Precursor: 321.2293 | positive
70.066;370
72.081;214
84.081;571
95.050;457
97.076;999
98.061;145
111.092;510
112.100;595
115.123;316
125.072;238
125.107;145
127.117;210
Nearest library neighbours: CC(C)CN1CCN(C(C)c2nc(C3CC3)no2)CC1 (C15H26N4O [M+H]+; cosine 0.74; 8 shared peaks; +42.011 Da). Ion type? [M+H]+. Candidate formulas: C17H28N4O2 (+2.5 ppm), C15H33N2O3P (-2.7 ppm), C16H32O6 (+6.7 ppm), C10H25FN10O (+7.3 ppm); 11 CHNOPSFCl formulas within 10 ppm. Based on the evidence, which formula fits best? C17H28N4O2. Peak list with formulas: 112.100 C6H12N2+, 97.076 C5H9N2+, 84.081 C5H10N+. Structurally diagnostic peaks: 70.066 = pyrrolinium (proline/pyrrolidine immonium). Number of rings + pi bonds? 6. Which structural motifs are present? tertiary amine; urea; piperazine; pyrrolidine; furan. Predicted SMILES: CCN1CCN(C2CCN(C(=O)NCCc3ccco3)C2)CC1. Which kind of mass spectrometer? Bruker timsTOF Pro 2. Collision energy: 60 eV. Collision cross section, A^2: 175.3.
